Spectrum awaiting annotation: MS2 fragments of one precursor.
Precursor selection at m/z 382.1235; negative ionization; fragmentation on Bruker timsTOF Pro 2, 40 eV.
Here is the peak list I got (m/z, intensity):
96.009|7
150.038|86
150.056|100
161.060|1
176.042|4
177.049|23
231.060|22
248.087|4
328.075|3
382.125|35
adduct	[M-H]-
formula	C20H21N3O3S
smiles	c12sc(NC(=O)C(C)N3C(=O)C4CC=CCC4C3=O)c(C#N)c1CCCC2
